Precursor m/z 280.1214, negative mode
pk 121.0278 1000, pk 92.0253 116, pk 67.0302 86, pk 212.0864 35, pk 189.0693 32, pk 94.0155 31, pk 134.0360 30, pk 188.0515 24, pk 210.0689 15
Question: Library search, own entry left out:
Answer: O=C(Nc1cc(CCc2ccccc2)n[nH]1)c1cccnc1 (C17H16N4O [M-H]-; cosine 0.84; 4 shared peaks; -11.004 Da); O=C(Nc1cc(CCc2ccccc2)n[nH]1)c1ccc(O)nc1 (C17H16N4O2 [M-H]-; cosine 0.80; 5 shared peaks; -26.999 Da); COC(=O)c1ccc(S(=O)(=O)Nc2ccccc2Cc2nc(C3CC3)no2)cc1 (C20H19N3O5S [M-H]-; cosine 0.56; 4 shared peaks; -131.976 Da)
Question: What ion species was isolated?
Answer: [M-H]-
Question: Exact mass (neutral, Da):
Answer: 281.1277
Question: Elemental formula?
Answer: C15H15N5O
Question: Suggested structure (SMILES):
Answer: O=C(Nc1cc(CCc2ccccc2)n[nH]1)c1cc[nH]n1
Question: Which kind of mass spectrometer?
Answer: Bruker timsTOF Pro 2
Question: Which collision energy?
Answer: 60 eV
Question: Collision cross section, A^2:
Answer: 181.8
